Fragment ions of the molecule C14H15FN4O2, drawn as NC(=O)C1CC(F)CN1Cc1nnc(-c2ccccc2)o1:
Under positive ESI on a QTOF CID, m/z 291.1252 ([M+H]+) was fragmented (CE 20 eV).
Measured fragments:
145.0775 100
246.1040 70
88.0562 19
226.0979 19
291.1259 6
159.0557 4
117.0827 3
CCS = 166.5
